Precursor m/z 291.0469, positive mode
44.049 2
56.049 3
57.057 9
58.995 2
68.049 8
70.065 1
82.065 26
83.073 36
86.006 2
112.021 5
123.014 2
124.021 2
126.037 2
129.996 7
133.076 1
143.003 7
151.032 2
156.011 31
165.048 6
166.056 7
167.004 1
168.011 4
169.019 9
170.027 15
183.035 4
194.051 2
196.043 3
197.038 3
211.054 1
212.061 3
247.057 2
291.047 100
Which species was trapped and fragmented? [M+H]+. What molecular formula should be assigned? C10H14N2O4S2. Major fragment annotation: 156.011 C6H6NO2S+; 83.073 C5H9N+; 82.065 C5H8N+. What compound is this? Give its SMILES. CS(=O)(=O)N1CCC(c2ncc(C(=O)O)s2)CC1. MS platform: Orbitrap ID-X. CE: NCE 20/45/60 merged.
